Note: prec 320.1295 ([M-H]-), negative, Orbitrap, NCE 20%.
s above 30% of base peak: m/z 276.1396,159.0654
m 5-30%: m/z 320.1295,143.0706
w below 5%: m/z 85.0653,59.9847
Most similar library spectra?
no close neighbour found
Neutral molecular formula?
C17H20FNO4
Key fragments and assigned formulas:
276.1396 C16H19FNO2-
Annotated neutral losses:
CO2 (carbon dioxide) to 276.1396
Groups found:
carboxylic acid, amide, benzene ring, aryl fluoride
Q: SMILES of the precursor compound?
CC1(C(=O)N2CCc3cc(F)c(C(=O)O)cc3C2)CCCOC1
Structure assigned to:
6-fluoro-2-(3-methyloxane-3-carbonyl)-1,2,3,4-tetrahydroisoquinoline-7-carboxylic acid
